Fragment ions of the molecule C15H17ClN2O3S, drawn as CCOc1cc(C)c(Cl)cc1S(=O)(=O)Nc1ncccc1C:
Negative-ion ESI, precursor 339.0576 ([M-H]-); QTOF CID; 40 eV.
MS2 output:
high, 30-100%: 141.012 [C7H6ClO-] / 193.078 / 155.014 / 166.007 / 105.046 [C6H5N2-] / 210.080. mid, 5-30%: 293.016 [C13H10ClN2O2S-] / 106.054 [C6H6N2-] / 107.062 [C6H7N2-] / 246.057 / 228.047 / 90.035 [C6H4N-] / 80.051 [C5H6N-] / 231.036 / 229.052 / 230.037. low, 0-5%: 245.050.
CCS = 174.5
